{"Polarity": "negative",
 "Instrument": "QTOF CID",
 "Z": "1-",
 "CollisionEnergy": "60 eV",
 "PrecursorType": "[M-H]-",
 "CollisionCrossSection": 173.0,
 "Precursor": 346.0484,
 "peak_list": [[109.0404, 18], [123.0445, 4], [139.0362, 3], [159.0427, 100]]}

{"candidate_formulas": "C13H12F3N3O3S (+1.5 ppm), C11H14F4NO5P (+3.2 ppm), C15H11ClFN5O2 (-8.2 ppm); 108 CHNOPSFCl formulas within 10 ppm", "formula": "C13H12F3N3O3S", "precursor_ion": "C13H11F3N3O3S-", "rdbe": "8", "smiles": "c1ccc(C(F)(F)F)c(CS(=O)(=O)Nc2noc(C3CC3)n2)c1"}
